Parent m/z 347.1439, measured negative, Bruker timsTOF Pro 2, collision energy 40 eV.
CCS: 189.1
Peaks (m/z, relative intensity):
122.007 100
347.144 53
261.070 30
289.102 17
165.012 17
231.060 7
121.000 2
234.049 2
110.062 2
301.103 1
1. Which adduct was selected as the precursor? [M-H]-
2. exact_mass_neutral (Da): 348.1508
3. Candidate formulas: C18H24N2O3S (+1.2 ppm), C18H22ClFN4 (-1.5 ppm), C16H26F2N2S2 (+1.8 ppm), C18H24F4S (-6.6 ppm), C11H24F3N4O3P (-7.6 ppm); 67 CHNOPSFCl formulas within 10 ppm
4. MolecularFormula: C18H24N2O3S
5. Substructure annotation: amide; alcohol; thiophene
6. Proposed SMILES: O=C(NC(C1CCOCC1)C1(CO)CCC1)c1cc2sccc2[nH]1
